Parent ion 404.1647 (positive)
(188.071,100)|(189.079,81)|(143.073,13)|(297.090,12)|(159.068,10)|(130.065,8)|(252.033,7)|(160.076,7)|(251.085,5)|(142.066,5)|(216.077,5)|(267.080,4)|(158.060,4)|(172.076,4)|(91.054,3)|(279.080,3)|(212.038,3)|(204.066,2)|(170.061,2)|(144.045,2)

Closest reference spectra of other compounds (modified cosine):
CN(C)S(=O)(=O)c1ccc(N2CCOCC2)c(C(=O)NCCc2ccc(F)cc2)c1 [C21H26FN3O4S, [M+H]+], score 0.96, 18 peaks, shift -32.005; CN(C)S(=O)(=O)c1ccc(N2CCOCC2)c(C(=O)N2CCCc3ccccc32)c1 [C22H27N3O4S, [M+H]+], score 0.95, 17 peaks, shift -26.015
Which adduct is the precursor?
[M+H]+
neutral_monoisotopic_mass:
403.1566
Which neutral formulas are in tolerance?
C20H25N3O4S (+2.1 ppm), C19H27ClFNO5 (+3.1 ppm), C15H26ClN7O2S (+4.2 ppm), C16H35ClNO2PS2 (+9.6 ppm); 120 CHNOPSFCl formulas within 10 ppm
Which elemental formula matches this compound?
C20H25N3O4S
Fragment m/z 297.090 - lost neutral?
C7H9N
Which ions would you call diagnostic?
91.054 = benzyl/tropylium
Which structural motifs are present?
amide; aniline nitrogen; sulfonamide; benzene ring; morpholine
Can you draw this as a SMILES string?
CN(C)S(=O)(=O)c1ccc(N2CCOCC2)c(C(=O)NCc2ccccc2)c1
Instrument:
Bruker timsTOF Pro 2
Which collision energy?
40 eV
CCS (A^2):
201.0
